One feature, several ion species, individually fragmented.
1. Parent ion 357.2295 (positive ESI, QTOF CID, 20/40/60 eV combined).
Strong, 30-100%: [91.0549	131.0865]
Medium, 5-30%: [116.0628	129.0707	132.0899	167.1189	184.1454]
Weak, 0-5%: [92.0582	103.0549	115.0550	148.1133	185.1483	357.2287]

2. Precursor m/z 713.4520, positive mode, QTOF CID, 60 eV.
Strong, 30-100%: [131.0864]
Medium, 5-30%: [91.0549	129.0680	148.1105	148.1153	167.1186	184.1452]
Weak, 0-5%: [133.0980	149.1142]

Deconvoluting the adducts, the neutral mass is 356.2222 from 357.2295 as [M+H]+, 356.2224 from 713.4520 as [2M+H]+.
FORMULA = C20H28N4O2
FRAGMENTS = from the [2M+H]+ precursor, 184.1452 C9H18N3O+; 167.1186 C9H15N2O+; 148.1105 C10H14N+; 131.0864 C10H11+; 91.0549 C7H7+
SMILES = CC(C)(C)c1nc(C(C)(C)NC(=O)NC(c2ccccc2)C2CC2)no1
